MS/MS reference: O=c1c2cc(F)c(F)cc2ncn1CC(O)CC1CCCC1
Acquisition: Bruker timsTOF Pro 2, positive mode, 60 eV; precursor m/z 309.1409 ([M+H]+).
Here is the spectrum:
Peak m/z: 101.020; 108.024; 113.020; 128.031; 138.015; 140.031; 141.027; 156.026; 165.026; 166.014; 183.037
Abund: 20; 3; 10; 41; 7; 23; 2; 44; 18; 56; 100
Ion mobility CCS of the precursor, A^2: 172.2
